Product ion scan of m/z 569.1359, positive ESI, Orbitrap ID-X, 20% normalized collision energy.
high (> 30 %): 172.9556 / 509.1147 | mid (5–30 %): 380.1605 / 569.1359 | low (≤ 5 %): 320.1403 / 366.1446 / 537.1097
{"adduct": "[M+H]+", "formula": "C28H26Cl2N4O5", "smiles": "COC(=O)C(Cc1ccc(-n2c(=O)c3cc(N(C)C)ccc3n(C)c2=O)cc1)NC(=O)c1c(Cl)cccc1Cl", "name": "Carotegrast methyl"}
